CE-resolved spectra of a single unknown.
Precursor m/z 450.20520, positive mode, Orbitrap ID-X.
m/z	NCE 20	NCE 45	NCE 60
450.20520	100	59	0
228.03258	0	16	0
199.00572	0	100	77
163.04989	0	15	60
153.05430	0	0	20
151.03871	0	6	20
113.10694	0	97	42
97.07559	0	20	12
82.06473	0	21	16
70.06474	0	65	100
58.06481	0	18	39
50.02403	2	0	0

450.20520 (C22H32N3O5S+) dominates at low energy and 70.06474 (C4H8N+) at high energy.
- Precursor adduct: [M+H]+
- Base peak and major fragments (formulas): 228.03258 C9H10NO4S+, 199.00572 C8H7O4S+, 113.10694 C6H13N2+, 97.07559 C5H9N2+, 82.06473 C5H8N+, 70.06474 C4H8N+, 58.06481 C3H8N+
- MolecularFormula: C22H31N3O5S
- 2D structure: N1(C)CCN(CC#CCOC2CCN(S(=O)(=O)c3ccc4c(c3)OCCO4)CC2)CC1
